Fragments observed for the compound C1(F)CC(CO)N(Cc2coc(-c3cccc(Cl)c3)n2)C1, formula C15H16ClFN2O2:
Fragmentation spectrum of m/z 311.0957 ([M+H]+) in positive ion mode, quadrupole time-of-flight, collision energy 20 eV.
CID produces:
strong (>30%): 192.0216 311.0968
medium (5-30%): 137.0158 164.0267
weak (<5%): 102.0719 293.0866
Collision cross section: 173.7
